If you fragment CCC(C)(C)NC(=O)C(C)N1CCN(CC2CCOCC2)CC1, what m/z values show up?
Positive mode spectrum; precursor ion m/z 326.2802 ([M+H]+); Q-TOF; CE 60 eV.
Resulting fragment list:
large | 97.0768 [C5H9N2+] 112.1003 [C6H12N2+] 84.0812 [C5H10N+] 97.0654 [C6H9O+] 182.1422 [C10H18N2O+]
medium | 111.0923 [C6H11N2+] 99.0813 [C6H11O+] 67.0547 [C5H7+] 69.0703 [C5H9+] 211.1801 [C12H23N2O+] 79.0543 [C6H7+] 81.0701 [C6H9+] 154.1227 [C9H16NO+] 196.1578 [C11H20N2O+] 125.1080 [C7H13N2+] 70.0654 [C4H8N+]
Collision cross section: 182.6
